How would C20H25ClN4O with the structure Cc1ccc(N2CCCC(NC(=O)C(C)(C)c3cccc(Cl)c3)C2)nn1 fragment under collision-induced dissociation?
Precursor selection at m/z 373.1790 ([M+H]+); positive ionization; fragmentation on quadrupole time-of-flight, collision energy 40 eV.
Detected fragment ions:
176.1191 : 100
153.0473 : 52
193.1454 : 31
373.1808 : 19
125.0159 : 16
122.0719 : 15
148.0877 : 13
264.1158 : 9
